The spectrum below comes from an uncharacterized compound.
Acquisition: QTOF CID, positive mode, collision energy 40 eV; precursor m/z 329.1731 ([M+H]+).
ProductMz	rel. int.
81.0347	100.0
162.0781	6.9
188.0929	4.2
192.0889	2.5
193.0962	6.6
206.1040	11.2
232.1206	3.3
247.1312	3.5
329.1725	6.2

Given [M+H]+, one obtains M = 329.1731 - 1.0073 = 328.1658 Da.
Even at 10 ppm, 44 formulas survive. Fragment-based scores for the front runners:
C13H21FN6O3 -0.3 ppm, 97%
C14H25N4O3P -1.8 ppm, 100%
C15H25ClN4O2 -2.4 ppm, 100%
C16H20N6O2 +3.2 ppm, 100%
C16H28N2OS2 +4.6 ppm, 97%
Candidate C16H20N6O2 preferred (+3.2 ppm, RDBE 10); candidates such as C14H25N4O3P achieve the same coverage only with more heteroatom kinds.
Candidate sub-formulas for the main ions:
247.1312 C11H15N6O+, loss of C5H6O
232.1206 C11H14N5O+, loss of C5H7NO
206.1040 C9H12N5O+, loss of C7H9NO
188.0929 C9H10N5+, loss of C7H11NO2
162.0781 C7H8N5+, loss of C9H13NO2
81.0347 C5H5O+, loss of C11H16N6O
Matched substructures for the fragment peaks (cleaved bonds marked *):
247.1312 *N1CCN(c2ncnc3c2cnn3CCO)CC1
232.1206 *CCN(CC*)c1ncnc2c1cnn2CCO
81.0347 *Cc1ccco1
Pretty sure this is OCCn1ncc2c(N3CCN(Cc4ccco4)CC3)ncnc21 - formula checks out as C16H20N6O2.
